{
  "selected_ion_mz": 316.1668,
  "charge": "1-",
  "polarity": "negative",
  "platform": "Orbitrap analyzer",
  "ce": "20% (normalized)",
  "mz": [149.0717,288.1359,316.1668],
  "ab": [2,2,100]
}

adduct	[M-H]-
formula	C17H23N3O3
smiles	CNC(=O)c1cccc(NC(=O)C2(N3CCOCC3)CCC2)c1
name	N-methyl-3-[1-(morpholin-4-yl)cyclobutaneamido]benzamide
